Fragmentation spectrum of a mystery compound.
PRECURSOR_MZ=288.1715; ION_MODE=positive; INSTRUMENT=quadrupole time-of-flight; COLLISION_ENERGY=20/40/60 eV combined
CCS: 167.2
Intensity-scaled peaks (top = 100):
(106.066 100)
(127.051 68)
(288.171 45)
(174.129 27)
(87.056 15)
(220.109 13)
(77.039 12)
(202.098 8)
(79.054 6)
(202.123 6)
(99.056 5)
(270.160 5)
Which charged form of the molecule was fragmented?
[M+H]+
Formula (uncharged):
C16H21N3O2
Structural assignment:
O=C(CN(CC1CCC1)c1ccccc1)N1CCNC1=O
What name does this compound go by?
1-{2-[(cyclobutylmethyl)(phenyl)amino]acetyl}imidazolidin-2-one
